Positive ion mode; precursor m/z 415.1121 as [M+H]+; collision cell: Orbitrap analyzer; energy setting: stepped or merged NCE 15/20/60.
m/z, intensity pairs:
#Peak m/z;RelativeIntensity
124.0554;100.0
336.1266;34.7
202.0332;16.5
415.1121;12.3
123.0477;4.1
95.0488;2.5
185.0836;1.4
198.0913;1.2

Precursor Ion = C21H20FN2O4S+
Fragments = 336.1266 C20H17FN2O2+; 202.0332 C8H9FNO2S+; 124.0554 C7H7FN+
Formula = C21H19FN2O4S
Rdbe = 13
Groups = amide; aniline nitrogen; sulfonamide; benzene ring; aryl fluoride
Smiles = CS(=O)(=O)N(CC(=O)Nc1ccc(Oc2ccccc2)cc1)c1ccccc1F
